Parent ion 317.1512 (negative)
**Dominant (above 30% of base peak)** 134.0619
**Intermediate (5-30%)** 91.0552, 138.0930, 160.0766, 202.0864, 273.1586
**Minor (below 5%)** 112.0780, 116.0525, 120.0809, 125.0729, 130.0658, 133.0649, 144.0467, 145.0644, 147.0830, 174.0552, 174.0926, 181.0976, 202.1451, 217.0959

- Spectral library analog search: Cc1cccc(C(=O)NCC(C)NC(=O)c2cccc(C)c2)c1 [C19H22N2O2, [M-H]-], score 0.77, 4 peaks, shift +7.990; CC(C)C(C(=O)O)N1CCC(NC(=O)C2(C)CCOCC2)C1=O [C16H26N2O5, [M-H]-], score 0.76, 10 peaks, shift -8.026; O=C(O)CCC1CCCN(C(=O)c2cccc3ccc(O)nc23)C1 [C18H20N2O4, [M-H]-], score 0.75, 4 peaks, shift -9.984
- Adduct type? [M-H]-
- State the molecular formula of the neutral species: C17H22N2O4
- Annotation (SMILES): Cc1ccccc1C(=O)NC1CCN(C(C(=O)O)C(C)C)C1=O
- Name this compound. 3-methyl-2-[3-(2-methylbenzamido)-2-oxopyrrolidin-1-yl]butanoic acid
- Instrument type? Bruker timsTOF Pro 2
- CE: 40 eV
- Collision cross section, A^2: 178.6
